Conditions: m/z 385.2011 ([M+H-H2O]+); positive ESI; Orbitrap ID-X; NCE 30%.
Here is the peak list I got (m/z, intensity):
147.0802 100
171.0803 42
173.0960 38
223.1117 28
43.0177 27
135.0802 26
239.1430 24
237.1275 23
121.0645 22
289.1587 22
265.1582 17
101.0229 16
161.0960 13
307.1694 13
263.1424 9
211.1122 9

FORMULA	C23H30O6
GROUPS	ester; ketone; alcohol; steroid-type tetracycle
SMILES	C12C(O)CC3(C)C(CCC3(O)C(=O)COC(C)=O)C1CCC1=CC(=O)C=CC12C
NAME	prednisolone acetate
